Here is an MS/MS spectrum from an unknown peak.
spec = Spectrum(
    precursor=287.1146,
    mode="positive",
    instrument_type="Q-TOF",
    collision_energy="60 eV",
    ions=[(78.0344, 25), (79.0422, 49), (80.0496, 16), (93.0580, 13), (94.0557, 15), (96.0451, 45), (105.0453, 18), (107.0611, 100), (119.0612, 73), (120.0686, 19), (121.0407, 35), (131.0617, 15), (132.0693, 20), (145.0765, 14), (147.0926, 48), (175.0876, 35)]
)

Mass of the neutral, [M+H]+ basis: 287.1146 - 1.0073 = 286.1073 Da
How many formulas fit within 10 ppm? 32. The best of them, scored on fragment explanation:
C11H15FN4O4 -1.4 ppm, 97%
C14H14N4O3 +2.6 ppm, 97%
C12H19N2O4P -3.2 ppm, 97%
C9H15ClN8O +5.6 ppm, 97%
Candidate C14H14N4O3 preferred (+2.6 ppm, RDBE 10); candidates such as C11H15FN4O4 achieve the same coverage only with more heteroatom kinds.
Key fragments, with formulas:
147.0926 C9H11N2+, loss of C5H4N2O3
119.0612 C7H7N2+, loss of C7H8N2O3
107.0611 C6H7N2+, loss of C8H8N2O3
96.0451 C5H6NO+, loss of C9H9N3O2
79.0422 C5H5N+, loss of C9H10N3O3
Annotation: O=C(NC1CCCN(c2cccnc2)C1=O)c1ccon1, C14H14N4O3
